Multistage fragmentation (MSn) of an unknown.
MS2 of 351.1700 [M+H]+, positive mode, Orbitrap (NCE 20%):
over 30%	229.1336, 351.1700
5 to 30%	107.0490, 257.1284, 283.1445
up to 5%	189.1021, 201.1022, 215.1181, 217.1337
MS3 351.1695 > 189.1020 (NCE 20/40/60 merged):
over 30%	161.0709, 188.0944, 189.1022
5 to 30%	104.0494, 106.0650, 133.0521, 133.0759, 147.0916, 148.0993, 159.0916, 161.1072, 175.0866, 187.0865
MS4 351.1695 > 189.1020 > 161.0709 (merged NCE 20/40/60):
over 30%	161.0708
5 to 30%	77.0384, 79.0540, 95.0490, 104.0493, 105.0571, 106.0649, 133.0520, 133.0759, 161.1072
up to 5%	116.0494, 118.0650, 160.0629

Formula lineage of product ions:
C21H23N2O3+ -(C10H10O2)-> C11H13N2O+ -(C2H4)-> C9H9N2O+
Question: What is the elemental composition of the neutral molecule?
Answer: C21H22N2O3
Question: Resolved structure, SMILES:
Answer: O=C(COc1ccccc1)Nc1ccc2c(c1)N(C(=O)C1CC1)CCC2
